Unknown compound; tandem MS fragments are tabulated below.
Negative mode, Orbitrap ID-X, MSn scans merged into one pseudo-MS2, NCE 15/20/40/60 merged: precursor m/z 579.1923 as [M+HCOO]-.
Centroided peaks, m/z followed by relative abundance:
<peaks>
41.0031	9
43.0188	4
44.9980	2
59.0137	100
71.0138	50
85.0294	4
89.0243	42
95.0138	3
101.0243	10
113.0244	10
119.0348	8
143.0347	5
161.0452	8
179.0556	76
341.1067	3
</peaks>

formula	C23H34O14
smiles	COc1cc(C=CCOC2OC(CO)C(O)C(O)C2O)cc(OC)c1OC1OC(CO)C(O)C(O)C1O
name	Isosyringinoside
